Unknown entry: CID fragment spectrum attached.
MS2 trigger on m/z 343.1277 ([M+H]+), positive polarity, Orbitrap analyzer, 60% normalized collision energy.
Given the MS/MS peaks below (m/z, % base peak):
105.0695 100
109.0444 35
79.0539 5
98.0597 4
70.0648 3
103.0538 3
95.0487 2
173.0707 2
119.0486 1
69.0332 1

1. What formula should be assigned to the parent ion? C19H20FN2OS+
2. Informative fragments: 109.0444 = fluorobenzyl
3. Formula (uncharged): C19H19FN2OS
4. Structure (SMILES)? Cc1ccc(Cn2c(CO)cnc2SCc2ccccc2F)cc1
